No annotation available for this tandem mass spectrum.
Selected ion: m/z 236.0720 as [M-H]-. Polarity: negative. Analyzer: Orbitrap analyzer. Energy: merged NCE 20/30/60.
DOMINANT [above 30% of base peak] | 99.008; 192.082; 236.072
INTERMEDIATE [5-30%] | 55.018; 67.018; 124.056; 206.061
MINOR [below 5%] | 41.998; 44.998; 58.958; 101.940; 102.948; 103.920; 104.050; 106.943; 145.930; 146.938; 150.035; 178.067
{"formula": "C12H12FNO3", "smiles": "Cc1ccc(N2CC(C(=O)O)CC2=O)cc1F", "name": "1-(3-fluoro-4-methylphenyl)-5-oxopyrrolidine-3-carboxylic acid"}
